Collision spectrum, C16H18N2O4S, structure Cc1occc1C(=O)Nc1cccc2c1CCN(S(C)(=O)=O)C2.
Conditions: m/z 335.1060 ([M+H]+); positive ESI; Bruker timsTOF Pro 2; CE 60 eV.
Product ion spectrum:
145.077:8[C9H9N2+] 132.081:4[C9H10N+] 130.066:12[C9H8N+] 128.050:7[C9H6N+] 109.029:100[C6H5O2+] 103.055:3[C8H7+]
